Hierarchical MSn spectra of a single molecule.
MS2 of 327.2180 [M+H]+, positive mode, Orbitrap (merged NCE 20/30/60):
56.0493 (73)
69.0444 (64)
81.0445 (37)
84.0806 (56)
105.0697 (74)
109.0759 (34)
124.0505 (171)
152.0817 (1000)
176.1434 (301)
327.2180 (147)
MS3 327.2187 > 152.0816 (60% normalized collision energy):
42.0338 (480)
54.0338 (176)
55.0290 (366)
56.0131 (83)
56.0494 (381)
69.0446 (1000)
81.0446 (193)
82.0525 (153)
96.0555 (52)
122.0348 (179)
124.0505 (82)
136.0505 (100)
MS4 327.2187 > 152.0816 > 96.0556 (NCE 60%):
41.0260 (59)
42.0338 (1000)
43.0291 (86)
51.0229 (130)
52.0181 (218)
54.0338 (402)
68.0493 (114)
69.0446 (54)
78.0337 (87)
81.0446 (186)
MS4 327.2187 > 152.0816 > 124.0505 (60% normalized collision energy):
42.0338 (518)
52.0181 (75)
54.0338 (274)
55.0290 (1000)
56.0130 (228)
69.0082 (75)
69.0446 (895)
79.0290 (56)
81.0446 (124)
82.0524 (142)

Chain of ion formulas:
C19H27N4O+ -(C12H17N)-> C7H10N3O+ -(C3H4O)-> C4H6N3+
C19H27N4O+ -(C12H17N)-> C7H10N3O+ -(C2H4)-> C5H6N3O+
Q: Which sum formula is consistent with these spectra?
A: C19H26N4O
Q: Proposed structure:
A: CCc1nn(C)cc1NC(=O)N1CCC(c2ccccc2C)CC1
